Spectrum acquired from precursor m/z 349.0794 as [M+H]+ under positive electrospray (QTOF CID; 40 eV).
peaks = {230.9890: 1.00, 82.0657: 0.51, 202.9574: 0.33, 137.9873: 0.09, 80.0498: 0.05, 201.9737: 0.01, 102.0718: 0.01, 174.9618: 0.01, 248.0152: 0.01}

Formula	C14H18ClFN2O3S
Fragments	230.9890 C9H8ClO3S+; 202.9574 C7H4ClO3S+; 82.0657 C5H8N+
Smiles	CCS(=O)(=O)c1ccc(Cl)c(C(=O)NC2CCNCC2F)c1
Name	2-chloro-5-(ethanesulfonyl)-N-(3-fluoropiperidin-4-yl)benzamide
